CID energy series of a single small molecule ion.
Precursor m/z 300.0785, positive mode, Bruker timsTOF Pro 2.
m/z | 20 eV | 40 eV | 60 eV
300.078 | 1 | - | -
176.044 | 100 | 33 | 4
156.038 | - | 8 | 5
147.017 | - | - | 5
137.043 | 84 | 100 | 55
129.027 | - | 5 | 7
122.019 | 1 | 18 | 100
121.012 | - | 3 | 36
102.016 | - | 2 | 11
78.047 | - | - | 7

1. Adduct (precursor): [M+H]+
2. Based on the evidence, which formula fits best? C13H12F3N3S
3. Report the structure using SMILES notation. CSc1ccc(CNc2nccc(C(F)(F)F)n2)cc1
